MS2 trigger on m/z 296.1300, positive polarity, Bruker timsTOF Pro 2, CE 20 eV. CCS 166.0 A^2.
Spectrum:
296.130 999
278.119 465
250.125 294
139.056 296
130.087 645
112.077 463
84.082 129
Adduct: [M+H]+
Neutral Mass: 295.1220
Precursor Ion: C15H19FNO4+
Formula: C15H18FNO4
Groups: carboxylic acid; amide; methoxy; benzene ring; piperidine; aryl fluoride
Name: 1-[2-(3-fluoro-4-methoxyphenyl)acetyl]piperidine-3-carboxylic acid
Smiles: COc1ccc(CC(=O)N2CCCC(C(=O)O)C2)cc1F
